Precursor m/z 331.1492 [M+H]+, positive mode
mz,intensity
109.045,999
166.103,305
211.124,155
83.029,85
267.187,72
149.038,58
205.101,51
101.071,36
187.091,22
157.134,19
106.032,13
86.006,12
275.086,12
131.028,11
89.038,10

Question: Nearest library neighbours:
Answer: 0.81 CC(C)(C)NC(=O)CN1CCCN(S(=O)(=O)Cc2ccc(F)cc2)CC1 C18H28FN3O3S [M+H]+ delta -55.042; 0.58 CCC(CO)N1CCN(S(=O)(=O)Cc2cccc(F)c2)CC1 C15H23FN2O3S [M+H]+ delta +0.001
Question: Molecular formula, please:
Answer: C15H23FN2O3S
Question: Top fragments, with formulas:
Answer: 205.101 C8H17N2O2S+; 109.045 C7H6F+; 101.071 C4H9N2O+
Question: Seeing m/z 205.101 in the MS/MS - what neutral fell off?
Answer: C7H7FO
Question: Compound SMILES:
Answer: CCN(CC(=O)NC(C)(C)C)S(=O)(=O)Cc1cccc(F)c1
Question: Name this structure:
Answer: N-tert-butyl-2-[N-ethyl(3-fluorophenyl)methanesulfonamido]acetamide
Question: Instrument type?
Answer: Bruker timsTOF Pro 2
Question: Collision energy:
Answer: 20/40/60 eV combined
Question: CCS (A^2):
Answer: 174.0
